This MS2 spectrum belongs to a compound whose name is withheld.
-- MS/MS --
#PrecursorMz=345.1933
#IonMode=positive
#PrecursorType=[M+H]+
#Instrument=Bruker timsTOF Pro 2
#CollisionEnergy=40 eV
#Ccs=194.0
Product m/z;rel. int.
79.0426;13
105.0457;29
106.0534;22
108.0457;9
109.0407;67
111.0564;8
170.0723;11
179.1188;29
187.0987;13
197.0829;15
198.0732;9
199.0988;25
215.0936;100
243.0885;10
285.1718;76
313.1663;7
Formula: C18H24N4O3
Groups: ester; amide; methoxy; pyridine; pyrazole
Name: methyl 2-{[5-methyl-1-(pentan-3-yl)-1H-pyrazol-4-yl]formamido}-2-(pyridin-3-yl)acetate
Smiles: CCC(CC)n1ncc(C(=O)NC(C(=O)OC)c2cccnc2)c1C
